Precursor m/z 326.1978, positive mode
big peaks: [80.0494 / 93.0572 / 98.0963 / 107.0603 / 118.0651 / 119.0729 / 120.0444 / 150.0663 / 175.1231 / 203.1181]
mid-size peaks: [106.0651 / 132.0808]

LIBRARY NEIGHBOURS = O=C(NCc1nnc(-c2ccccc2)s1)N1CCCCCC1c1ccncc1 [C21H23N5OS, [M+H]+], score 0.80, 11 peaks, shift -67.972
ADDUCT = [M+H]+
NEUTRAL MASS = 325.1903
FORMULA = C18H23N5O
PRECURSOR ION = C18H24N5O+
SMILES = c1cnccc1C1CCCCCN1C(=O)NCc1ccnc(C)n1
INSTRUMENT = Orbitrap ID-X
COLLISION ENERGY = NCE 60%
